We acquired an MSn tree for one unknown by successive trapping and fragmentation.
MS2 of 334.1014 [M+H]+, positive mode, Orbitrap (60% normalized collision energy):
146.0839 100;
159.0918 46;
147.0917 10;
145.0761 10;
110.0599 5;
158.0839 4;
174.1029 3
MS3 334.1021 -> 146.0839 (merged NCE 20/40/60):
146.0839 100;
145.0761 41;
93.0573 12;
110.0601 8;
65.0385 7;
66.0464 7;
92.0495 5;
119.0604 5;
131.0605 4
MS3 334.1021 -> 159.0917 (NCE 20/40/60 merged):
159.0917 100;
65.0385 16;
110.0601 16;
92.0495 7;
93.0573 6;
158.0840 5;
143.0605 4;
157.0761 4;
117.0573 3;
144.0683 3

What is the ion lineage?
C16H17FN3O2S+ -(C7H7FNO2S)-> C9H10N2+
C16H17FN3O2S+ -(C6H6FNO2S)-> C10H11N2+
formula: C16H16FN3O2S
smiles: Cc1ccn2cc(CCNS(=O)(=O)c3ccc(F)cc3)nc2c1
